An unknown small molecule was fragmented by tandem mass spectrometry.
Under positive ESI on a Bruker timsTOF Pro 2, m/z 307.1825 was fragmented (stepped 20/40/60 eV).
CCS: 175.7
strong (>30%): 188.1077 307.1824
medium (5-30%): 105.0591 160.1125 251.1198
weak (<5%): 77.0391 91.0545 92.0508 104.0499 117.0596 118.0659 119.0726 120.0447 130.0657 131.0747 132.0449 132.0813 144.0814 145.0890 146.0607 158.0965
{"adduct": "[M+H]+", "formula": "C17H23FN2O2", "smiles": "O=C(c1ccc(N2CCCCC2)cc1)N1CC(F)CC1CO"}
